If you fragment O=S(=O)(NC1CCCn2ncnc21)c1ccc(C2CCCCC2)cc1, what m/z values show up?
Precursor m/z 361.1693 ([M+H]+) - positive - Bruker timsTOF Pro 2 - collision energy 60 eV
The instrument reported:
strong (>30%): 122.072 [C6H8N3+] 91.055 [C7H7+]
medium (5-30%): 117.070 [C9H9+] 68.050 [C4H6N+] 105.070 [C8H9+] 79.055 [C6H7+] 115.055 [C9H7+]
weak (<5%): 131.086 [C10H11+] 95.061 [C5H7N2+] 120.056 [C6H6N3+] 78.034 129.071 [C10H9+] 69.045 77.039 [C6H5+] 159.117 [C12H15+]
Collision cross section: 193.1
